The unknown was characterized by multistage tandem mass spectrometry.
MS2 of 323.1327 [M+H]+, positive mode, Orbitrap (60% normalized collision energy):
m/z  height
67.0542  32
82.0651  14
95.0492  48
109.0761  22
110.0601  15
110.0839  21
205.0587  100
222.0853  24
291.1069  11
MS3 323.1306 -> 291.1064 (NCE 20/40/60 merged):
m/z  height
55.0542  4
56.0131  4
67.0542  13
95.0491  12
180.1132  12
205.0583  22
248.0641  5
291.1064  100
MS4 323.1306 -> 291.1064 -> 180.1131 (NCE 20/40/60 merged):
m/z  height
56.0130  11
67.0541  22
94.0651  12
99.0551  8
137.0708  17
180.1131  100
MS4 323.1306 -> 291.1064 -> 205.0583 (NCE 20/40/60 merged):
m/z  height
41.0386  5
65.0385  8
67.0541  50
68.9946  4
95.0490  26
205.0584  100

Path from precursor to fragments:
C12H18F3N4O3+ -(CH4O)-> C11H14F3N4O2+ -(C3H6N2O)-> C8H8F3N2O+
Question: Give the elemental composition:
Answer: C12H17F3N4O3
Question: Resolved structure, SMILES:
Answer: COCCNC(=O)N1CCC(c2nnc(C(F)(F)F)o2)CC1
